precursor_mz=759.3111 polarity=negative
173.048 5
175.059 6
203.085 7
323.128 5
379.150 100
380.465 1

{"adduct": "[2M-H]-", "formula": "C19H20N6O3", "fragments": "173.048 C8H5N4O-", "rdbe": "13", "smiles": "CCC(=O)Nc1ccc(NC(=O)c2cnn(-c3ccc(=O)[nH]n3)c2C)cc1C", "instrument": "Bruker timsTOF Pro 2", "collision_energy": "60 eV", "ccs": "269.0"}
